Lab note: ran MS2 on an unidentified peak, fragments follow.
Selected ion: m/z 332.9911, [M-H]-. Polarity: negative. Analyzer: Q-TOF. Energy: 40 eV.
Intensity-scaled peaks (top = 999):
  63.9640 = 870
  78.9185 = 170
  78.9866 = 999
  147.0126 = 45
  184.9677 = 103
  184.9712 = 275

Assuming [M-H]-, subtracting the adduct gives 332.9911 + 1.0073 = 333.9984 Da for the neutral.
The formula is C11H15BrN2O3S (-0.9 ppm, RDBE 5).
Candidate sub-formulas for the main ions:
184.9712 C6H6BrN2-, loss of C5H8O3S
147.0126 C5H7O3S-, loss of C6H7BrN2
78.9866 CH3O2S-, loss of C10H11BrN2O
78.9185 Br-, loss of C11H14N2O3S; bromide
63.9640 O2S-, loss of C11H14BrN2O
Parts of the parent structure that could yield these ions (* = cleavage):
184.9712 *Nc1ccc(Br)c(C)n1
147.0126 *C(=O)CCCS(C)(=O)=O
78.9866 *S(C)(=O)=O
The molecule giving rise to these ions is C(CCS(C)(=O)=O)C(=O)Nc1ccc(Br)c(C)n1 (C11H15BrN2O3S).
